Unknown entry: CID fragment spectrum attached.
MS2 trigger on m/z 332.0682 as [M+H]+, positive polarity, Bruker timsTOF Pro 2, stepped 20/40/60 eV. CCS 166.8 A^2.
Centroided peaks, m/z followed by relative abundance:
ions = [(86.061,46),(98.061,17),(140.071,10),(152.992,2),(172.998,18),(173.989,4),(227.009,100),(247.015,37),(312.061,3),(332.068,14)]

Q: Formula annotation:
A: C13H12F3N3O2S
Q: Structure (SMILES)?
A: O=C1CCCN1CCc1nc(-c2cscc2C(F)(F)F)no1
